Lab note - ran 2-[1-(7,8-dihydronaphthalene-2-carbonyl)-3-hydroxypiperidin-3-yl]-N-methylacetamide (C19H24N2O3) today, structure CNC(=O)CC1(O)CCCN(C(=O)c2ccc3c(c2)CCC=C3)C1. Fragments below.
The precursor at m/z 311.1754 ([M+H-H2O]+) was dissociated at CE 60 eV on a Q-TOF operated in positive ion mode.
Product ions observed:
<x>81.0686 102.0481 103.0516 127.0557 128.0631 129.0705 157.0658</x>
<I>4 5 6 65 100 37 29</I>
<label>"C6H9+" "C8H6+" "" "C10H7+" "C10H8+" "C10H9+" "C11H9O+"</label>
CCS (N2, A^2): 175.7
